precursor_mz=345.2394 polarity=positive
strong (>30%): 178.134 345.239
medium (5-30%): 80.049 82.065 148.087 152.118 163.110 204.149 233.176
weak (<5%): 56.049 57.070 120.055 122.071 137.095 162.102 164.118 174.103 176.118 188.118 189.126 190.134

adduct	[M+H]+
candidate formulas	C18H28N6O (-1.0 ppm), C20H31F3O (-1.7 ppm), C13H28F4N6 (+2.8 ppm); 10 CHNOPSFCl formulas within 5 ppm
formula	C18H28N6O
smiles	CC(C)c1noc(CN2CCN(c3ccc(C(C)(C)C)nn3)CC2)n1
instrument	Orbitrap ID-X, MSn scans merged into one pseudo-MS2
collision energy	stepped or merged NCE 20/40/45/60
